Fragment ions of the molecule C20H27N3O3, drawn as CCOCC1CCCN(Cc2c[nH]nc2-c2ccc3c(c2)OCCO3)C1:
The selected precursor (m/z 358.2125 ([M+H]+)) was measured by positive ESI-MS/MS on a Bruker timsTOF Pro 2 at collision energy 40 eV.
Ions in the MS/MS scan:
large, >30%: 215.082 [C12H11N2O2+]
medium, 5-30%: 188.071,159.056 [C9H7N2O+],144.139 [C8H18NO+],98.097 [C6H12N+]
small, <5%: 198.055 [C12H8NO2+],187.051 [C10H7N2O2+]
